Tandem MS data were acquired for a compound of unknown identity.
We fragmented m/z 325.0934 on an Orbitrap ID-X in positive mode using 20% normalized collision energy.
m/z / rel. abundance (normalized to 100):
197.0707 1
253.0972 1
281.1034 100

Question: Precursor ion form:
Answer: [M+H]+
Question: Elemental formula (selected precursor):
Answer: C16H13N4O4+
Question: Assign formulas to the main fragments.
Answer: 281.1034 C15H13N4O2+
Question: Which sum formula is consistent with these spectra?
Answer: C16H12N4O4
Question: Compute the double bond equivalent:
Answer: 13
Question: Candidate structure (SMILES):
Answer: O=C(O)c1nnn(-c2ccc3c(c2)OCCO3)c1-c1ccccn1
Question: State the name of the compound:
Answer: 1-(2,3-DIHYDRO-1,4-BENZODIOXIN-6-YL)-5-(PYRIDIN-2-YL)-1H-1,2,3-TRIAZOLE-4-CARBOXYLIC ACID
